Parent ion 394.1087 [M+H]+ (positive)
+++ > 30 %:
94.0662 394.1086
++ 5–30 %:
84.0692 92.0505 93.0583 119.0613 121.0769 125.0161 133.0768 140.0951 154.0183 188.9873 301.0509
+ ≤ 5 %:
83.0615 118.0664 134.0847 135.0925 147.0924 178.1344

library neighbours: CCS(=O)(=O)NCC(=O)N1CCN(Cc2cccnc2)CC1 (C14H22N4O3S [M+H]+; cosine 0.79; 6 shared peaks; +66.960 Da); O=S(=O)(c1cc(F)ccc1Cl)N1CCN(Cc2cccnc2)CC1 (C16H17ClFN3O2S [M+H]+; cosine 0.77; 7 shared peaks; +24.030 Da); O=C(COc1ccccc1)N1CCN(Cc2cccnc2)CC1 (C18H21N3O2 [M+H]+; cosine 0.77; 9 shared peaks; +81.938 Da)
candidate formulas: C14H18ClF2N5O4 (-0.3 ppm), C19H21Cl2N3O2 (+0.9 ppm), C20H18F3NO2S (+1.0 ppm), C14H15N7O7 (-4.8 ppm); 150 CHNOPSFCl formulas within 10 ppm
formula: C19H21Cl2N3O2
diagnostic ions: 125.0161 = chlorobenzyl
smiles: c1cc(Cl)c(Cl)c(OC(C)C(=O)N2CCN(Cc3cccnc3)CC2)c1
instrument: Bruker timsTOF Pro 2
collision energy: 20/40/60 eV combined
ccs: 188.1
